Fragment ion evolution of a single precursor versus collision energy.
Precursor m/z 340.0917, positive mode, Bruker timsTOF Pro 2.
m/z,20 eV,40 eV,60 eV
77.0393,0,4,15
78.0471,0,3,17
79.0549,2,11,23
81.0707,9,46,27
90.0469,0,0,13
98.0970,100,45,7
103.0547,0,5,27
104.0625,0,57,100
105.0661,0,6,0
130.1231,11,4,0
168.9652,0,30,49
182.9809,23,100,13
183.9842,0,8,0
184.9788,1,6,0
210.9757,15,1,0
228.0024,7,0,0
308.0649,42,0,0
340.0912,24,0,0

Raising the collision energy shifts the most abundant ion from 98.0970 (C6H12N+) to 104.0625 (C8H8+).
Question: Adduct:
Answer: [M+H]+
Question: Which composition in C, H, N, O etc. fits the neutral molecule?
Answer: C16H22BrNO2
Question: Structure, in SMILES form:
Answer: COCC1(CNC(=O)CCc2ccccc2Br)CCC1
